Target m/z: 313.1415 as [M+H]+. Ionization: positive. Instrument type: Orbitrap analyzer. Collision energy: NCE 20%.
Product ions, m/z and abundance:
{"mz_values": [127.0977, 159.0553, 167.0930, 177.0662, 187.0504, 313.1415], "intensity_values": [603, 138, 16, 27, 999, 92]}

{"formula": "C15H16N6O2", "smiles": "CC(C)c1nc(NC(=O)Cn2cnc3ccccc3c2=O)n[nH]1"}
